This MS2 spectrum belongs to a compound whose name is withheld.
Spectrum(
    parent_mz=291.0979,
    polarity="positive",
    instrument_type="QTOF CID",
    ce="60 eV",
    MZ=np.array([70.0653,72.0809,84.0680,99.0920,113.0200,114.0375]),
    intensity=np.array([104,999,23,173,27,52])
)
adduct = [M+H]+
fragments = 99.0920 C5H11N2+; 72.0809 C4H10N+; 70.0653 C4H8N+
formula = C12H16F2N2O2S
smiles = CCN1CCN(S(=O)(=O)c2ccc(F)c(F)c2)CC1
